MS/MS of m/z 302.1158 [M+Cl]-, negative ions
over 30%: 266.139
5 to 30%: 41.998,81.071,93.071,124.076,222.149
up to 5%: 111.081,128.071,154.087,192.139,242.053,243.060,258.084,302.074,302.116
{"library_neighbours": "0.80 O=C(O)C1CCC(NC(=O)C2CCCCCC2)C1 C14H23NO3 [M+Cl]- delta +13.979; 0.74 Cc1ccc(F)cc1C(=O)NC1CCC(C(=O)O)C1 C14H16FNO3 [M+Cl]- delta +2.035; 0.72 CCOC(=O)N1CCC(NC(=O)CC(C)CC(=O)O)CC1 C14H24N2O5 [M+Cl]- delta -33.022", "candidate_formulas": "C9H22ClN5O2 (+0.7 ppm), C8H22N5O3P (+1.4 ppm), C14H21NO4 (-2.5 ppm); 6 CHNOPSFCl formulas within 5 ppm", "formula": "C14H21NO4", "fragments": "266.139 C14H20NO4-; 222.149 C13H20NO2-; 124.076 C7H10NO-; 93.071 C7H9-; 81.071 C6H9-", "diagnostic_ions": "41.998 = cyanate", "rdbe": "5", "smiles": "O=C(O)C1CCCN(C(=O)C2CC23CCOCC3)C1", "instrument": "Orbitrap ID-X, MSn scans merged into one pseudo-MS2", "collision_energy": "merged NCE 15/20/40/60"}
